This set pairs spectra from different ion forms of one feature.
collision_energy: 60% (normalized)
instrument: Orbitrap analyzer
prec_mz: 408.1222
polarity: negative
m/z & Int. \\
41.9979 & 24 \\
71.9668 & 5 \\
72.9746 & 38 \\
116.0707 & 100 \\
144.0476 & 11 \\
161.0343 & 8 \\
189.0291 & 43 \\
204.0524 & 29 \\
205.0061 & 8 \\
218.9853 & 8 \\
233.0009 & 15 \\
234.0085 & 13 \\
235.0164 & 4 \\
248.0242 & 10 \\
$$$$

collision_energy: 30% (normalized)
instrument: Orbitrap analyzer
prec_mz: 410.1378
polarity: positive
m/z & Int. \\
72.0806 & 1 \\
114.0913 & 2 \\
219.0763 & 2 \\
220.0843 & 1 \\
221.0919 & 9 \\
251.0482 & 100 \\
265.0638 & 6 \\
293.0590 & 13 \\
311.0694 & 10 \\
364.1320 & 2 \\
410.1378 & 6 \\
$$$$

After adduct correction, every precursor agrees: 409.1295 from 408.1222 as [M-H]-; 409.1305 from 410.1378 as [M+H]+.
Question: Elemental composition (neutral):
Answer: C18H23N3O6S
Question: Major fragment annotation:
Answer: from the [M+H]+ precursor, 293.0590 C13H13N2O4S+; 265.0638 C12H13N2O3S+; 251.0482 C11H11N2O3S+; 221.0919 C11H13N2O3+
Question: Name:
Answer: rac-(2S)-2-[[2-[(6,7-dimethoxy-4-oxo-3H-quinazolin-2-yl)methylsulfanyl]acetyl]amino]-3-methyl-butanoic acid
Question: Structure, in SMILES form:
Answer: COc1cc2[nH]c(CSCC(=O)NC(C(=O)O)C(C)C)nc(=O)c2cc1OC
